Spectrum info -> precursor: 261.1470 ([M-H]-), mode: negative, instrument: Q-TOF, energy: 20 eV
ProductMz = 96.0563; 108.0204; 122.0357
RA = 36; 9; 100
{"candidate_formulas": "C12H18N6O (+0.3 ppm), C9H19FN6O2 (-4.1 ppm), C11H22N2O5 (+5.4 ppm), C10H23N4O2P (-6.1 ppm), C16H22O3 (-10.0 ppm); 12 CHNOPSFCl formulas within 10 ppm", "formula": "C12H18N6O", "fragments": "122.0357 C5H4N3O-; 108.0204 C4H2N3O-; 96.0563 C4H6N3-", "smiles": "Cc1cn[nH]c1NC(=O)Nc1cnn(CC(C)C)c1", "name": "1-(4-methyl-1H-pyrazol-5-yl)-3-[1-(2-methylpropyl)-1H-pyrazol-4-yl]urea"}
